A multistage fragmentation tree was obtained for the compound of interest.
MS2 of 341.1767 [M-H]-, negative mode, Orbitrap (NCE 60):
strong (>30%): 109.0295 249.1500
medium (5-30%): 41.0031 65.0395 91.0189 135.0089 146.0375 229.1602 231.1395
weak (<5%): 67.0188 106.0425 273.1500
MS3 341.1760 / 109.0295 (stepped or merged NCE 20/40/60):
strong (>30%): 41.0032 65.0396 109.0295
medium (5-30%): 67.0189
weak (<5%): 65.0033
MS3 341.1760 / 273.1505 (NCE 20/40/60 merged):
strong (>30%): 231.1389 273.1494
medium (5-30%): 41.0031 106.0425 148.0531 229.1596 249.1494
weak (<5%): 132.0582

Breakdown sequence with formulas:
C21H25O4-, minus C15H20O2 gives C6H5O2-
1. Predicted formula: C21H26O4
2. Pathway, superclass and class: Polyketides; Aromatic polyketides; Catechols with side chains
3. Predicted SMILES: c1cc(CCCCCCCCC(=O)c2c(O)cccc2O)ccc1O
4. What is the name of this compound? Malabaricone B
5. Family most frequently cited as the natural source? Myristicaceae
